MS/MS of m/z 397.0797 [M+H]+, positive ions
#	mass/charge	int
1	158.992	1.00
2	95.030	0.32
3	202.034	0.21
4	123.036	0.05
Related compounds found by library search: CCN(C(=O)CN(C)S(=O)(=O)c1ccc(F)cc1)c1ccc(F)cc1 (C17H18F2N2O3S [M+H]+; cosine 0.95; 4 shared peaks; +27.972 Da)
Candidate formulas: C18H18ClFN2O3S (+3.4 ppm), C13H24ClF2O5PS (-3.6 ppm), C14H14FN6O5P (-5.8 ppm), C12H18F5N2O3PS (+7.2 ppm); 222 CHNOPSFCl formulas within 10 ppm
Candidate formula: C18H18ClFN2O3S
Annotate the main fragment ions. 202.034 C8H9FNO2S+; 158.992 C6H4FO2S+; 95.030 C6H4F+
Rings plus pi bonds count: 10
Can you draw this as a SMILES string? CN(CC(=O)N1CCCc2cccc(Cl)c21)S(=O)(=O)c1ccc(F)cc1
Instrument: Bruker timsTOF Pro 2
CE: 40 eV
